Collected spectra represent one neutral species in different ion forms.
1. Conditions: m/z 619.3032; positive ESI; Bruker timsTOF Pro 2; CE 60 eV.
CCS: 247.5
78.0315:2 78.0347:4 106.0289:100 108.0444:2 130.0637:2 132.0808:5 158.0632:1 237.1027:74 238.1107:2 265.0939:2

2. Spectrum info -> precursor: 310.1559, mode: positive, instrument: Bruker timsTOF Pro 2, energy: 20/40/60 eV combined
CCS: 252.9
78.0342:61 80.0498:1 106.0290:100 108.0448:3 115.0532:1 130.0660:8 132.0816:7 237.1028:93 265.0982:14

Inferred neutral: 309.1480 from 619.3032 as [2M+H]+; 309.1486 from 310.1559 as [M+H]+
{"formula": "C18H19N3O2", "fragments": "from the [2M+H]+ precursor, 237.1027 C15H13N2O+; 132.0808 C9H10N+; 106.0289 C6H4NO+; 78.0347 C5H4N+", "smiles": "CCNC(=O)C1Cc2ccccc2CN1C(=O)c1cccnc1"}
